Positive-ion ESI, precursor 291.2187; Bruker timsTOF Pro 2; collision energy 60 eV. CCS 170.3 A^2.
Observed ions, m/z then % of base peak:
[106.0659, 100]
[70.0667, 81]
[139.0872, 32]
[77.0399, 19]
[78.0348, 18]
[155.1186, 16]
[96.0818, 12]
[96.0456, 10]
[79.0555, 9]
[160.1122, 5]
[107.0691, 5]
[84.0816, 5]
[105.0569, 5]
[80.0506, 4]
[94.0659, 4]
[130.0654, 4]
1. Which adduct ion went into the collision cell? [M+H]+
2. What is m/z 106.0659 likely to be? C7H8N+
3. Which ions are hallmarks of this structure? 84.0816 = tetrahydropyridinium (piperidine type)
4. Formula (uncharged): C16H26N4O
5. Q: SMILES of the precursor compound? CCCNC(=O)NC1CCN(CCc2ccncc2)CC1
